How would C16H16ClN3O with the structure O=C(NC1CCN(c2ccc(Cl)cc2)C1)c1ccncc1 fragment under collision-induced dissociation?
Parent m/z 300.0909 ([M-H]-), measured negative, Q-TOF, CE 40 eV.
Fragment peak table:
≤ 5 %: 193.053 [C10H10ClN2-]
5–30 %: 120.045 [C7H6NO-] 121.041 [C6H5N2O-] 126.012 [C6H5ClN-] 140.027 [C7H7ClN-] 161.072 [C9H9N2O-]
> 30 %: 78.035 [C5H4N-]
Collision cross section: 175.1
